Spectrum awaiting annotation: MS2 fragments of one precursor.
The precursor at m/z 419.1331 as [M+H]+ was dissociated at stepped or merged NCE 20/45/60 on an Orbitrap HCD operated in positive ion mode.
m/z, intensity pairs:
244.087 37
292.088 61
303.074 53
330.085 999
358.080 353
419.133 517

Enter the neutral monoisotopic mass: 418.1253
What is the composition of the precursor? C20H18F3N4O3+
Peak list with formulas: 358.080 C18H11F3N3O2+, 330.085 C17H11F3N3O+, 292.088 C17H11FN3O+
Interpret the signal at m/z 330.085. C17H11F3N3O+
Q: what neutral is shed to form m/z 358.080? C2H7NO
Suggest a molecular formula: C20H17F3N4O3
What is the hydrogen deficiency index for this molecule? 13
Compound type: Pyrimidines and pyrimidine derivatives
Which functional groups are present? amide; alcohol; aniline nitrogen; benzene ring; pyrimidine; trifluoromethyl
Resolved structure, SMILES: O=C(NCCO)c1cccc(-c2cc(Nc3ccc(OC(F)(F)F)cc3)ncn2)c1
Identity: GNF-5
